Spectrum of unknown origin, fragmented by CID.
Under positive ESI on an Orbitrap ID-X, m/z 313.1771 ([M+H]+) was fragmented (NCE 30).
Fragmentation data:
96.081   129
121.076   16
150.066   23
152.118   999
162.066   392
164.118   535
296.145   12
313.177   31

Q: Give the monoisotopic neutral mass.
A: 312.1699
Q: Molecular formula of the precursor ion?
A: C16H21N6O+
Q: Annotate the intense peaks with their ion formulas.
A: 164.118 C9H14N3+, 162.066 C8H8N3O+, 152.118 C8H14N3+
Q: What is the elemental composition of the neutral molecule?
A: C16H20N6O
Q: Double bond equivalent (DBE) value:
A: 10
Q: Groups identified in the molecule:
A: methoxy, tertiary amine, pyridine, piperidine, imidazole
Q: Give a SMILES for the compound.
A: COc1ccc2[nH]c(CN3CCC(c4ncc[nH]4)CC3)nc2n1
